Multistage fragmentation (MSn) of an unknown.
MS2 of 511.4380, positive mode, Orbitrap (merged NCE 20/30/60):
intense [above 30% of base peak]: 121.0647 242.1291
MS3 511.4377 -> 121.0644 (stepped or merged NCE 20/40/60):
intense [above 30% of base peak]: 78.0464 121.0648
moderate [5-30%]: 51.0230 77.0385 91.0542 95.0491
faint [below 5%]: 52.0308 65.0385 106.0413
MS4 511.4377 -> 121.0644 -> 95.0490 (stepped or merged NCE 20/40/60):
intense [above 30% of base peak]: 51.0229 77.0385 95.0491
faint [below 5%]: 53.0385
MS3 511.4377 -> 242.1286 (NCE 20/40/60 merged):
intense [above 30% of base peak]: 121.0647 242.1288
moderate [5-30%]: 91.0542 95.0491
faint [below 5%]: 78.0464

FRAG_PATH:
C32H55N4O+ -(C24H46N4)-> C8H9O+ -(C2H2)-> C6H7O+
C32H55N4O+ -(C18H39N)-> C14H16N3O+
ADDUCT	[M]+
FORMULA	C32H55N4O+
SMILES	CCCCCCCCCCCCCCCC[N+](C)(C)CCN(Cc1ccc(OC)cc1)c1ncccn1
NAME	thonzonium
